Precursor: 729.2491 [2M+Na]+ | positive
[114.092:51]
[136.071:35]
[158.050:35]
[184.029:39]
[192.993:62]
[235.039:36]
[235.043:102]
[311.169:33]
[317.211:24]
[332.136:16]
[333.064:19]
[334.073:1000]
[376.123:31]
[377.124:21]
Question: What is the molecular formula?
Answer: C17H23NO5S
Question: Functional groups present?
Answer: carboxylic acid; amide; benzene ring
Question: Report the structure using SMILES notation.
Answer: S(=O)(c1ccc(C(=O)N(CC(=O)O)C2CCOCC2)cc1)C(C)C
Question: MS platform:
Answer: Bruker timsTOF Pro 2
Question: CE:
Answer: 60 eV
Question: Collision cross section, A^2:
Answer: 266.2
